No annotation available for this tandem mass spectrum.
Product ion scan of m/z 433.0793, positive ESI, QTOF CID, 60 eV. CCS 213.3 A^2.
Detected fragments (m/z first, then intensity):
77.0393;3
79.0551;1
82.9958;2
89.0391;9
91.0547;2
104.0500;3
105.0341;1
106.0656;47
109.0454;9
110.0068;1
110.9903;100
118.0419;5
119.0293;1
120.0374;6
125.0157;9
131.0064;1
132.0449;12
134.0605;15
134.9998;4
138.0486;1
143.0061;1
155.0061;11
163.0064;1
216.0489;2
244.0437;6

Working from [M+H]+: M = 433.0793 - 1.0073 = 432.0720 Da.
Of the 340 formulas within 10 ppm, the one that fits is C21H18ClFN2O3S (+2.2 ppm, RDBE 13).
Taking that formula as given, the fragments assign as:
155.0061 C8H5ClF+, loss of C13H14N2O3S
134.0605 C8H8NO+, loss of C13H11ClFNO2S
132.0449 C8H6NO+, loss of C13H13ClFNO2S
110.9903 C5H3OS+, loss of C16H16ClFN2O2
106.0656 C7H8N+, loss of C14H11ClFNO3S
Substructure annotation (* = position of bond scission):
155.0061 *CC(*)c1ccc(Cl)c(F)c1
110.9903 *C(=O)c1cccs1
106.0656 *NCc1ccc(*)cc1
The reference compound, O=C(NC(CO)c1ccc(Cl)c(F)c1)c1ccc(CNC(=O)c2cccs2)cc1, has the formula C21H18ClFN2O3S.
